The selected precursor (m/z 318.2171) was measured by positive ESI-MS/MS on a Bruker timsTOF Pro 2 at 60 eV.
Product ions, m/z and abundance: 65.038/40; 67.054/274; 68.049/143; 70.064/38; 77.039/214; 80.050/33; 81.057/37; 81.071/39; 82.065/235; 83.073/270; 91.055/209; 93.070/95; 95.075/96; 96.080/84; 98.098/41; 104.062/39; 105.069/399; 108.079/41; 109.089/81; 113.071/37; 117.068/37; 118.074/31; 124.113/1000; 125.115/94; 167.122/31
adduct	[M+H]+
neutral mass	317.2103
precursor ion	C18H28N3O2+
fragments	124.113 C8H14N+, 105.069 C8H9+, 83.073 C5H9N+, 82.065 C5H8N+, 67.054 C5H7+
diagnostic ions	91.055 = benzyl/tropylium; 77.039 = phenyl
formula	C18H27N3O2
rdbe	7
groups	alcohol; tertiary amine; urea; benzene ring; piperidine; pyrrolidine
smiles	CN1C2CCC1CC(NC(=O)NCc1ccc(CCO)cc1)C2
name	1-{[4-(2-hydroxyethyl)phenyl]methyl}-3-{8-methyl-8-azabicyclo[3.2.1]octan-3-yl}urea
